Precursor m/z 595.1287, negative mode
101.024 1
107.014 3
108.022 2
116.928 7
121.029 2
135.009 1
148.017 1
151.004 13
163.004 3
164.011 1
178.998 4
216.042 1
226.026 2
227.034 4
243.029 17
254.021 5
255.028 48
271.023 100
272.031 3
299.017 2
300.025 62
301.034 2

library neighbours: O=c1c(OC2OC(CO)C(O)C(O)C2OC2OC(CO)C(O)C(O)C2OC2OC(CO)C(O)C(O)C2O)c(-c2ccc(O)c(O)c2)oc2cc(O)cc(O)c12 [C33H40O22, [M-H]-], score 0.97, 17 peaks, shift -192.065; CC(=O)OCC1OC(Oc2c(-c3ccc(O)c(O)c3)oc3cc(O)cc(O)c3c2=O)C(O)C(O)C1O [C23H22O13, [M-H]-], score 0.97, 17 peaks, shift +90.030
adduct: [M-H]-
formula: C26H28O16
fragments: 300.025 C15H8O7-; 271.023 C14H7O6-; 255.028 C14H7O5-
smiles: O=c1c(OC2OC(CO)C(O)C(O)C2OC2OCC(O)(CO)C2O)c(-c2ccc(O)c(O)c2)oc2cc(O)cc(O)c12
main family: Asteraceae
instrument: Orbitrap ID-X
collision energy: NCE 60%
